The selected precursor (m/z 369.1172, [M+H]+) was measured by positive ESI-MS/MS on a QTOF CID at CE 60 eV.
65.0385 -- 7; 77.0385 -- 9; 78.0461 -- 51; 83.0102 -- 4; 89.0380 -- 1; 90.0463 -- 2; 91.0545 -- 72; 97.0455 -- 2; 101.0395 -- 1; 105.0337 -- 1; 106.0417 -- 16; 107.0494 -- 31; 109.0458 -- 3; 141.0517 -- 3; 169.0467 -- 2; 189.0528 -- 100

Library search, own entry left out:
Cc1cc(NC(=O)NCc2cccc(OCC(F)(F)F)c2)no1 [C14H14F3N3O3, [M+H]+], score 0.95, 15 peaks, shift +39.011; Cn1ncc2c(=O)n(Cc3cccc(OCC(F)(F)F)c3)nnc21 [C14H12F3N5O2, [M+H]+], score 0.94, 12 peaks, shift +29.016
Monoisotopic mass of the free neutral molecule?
368.1096
Candidate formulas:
C16H15F3N4O3 (+0.8 ppm), C18H21FO5S (+1.5 ppm), C14H20N6O2S2 (+2.7 ppm), C19H22F2OS2 (+5.2 ppm), C12H20N2O11 (+8.7 ppm); 126 CHNOPSFCl formulas within 10 ppm
What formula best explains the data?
C16H15F3N4O3
Which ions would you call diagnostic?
91.0545 = benzyl/tropylium, 77.0385 = phenyl
Anyone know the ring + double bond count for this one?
10
Write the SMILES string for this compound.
Cn1c(=O)c2c(ncn2Cc2cccc(OCC(F)(F)F)c2)n(C)c1=O
